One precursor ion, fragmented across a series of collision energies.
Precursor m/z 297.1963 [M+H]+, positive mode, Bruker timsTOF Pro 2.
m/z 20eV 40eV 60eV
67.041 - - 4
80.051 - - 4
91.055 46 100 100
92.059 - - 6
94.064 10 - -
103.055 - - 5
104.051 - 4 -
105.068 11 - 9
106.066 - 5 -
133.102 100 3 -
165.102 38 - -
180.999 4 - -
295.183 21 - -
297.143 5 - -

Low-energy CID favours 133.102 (C10H13+), whereas high-energy CID favours 91.055 (C7H7+).
Assign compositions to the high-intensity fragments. 165.102 C9H13N2O+, 133.102 C10H13+, 105.068 C8H9+, 94.064 C6H8N+, 91.055 C7H7+. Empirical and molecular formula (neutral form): C19H24N2O. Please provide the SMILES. CC(C)C(c1ccccc1)N(C)CC(=O)Nc1ccccc1. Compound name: 2-[methyl(2-methyl-1-phenylpropyl)amino]-N-phenylacetamide.
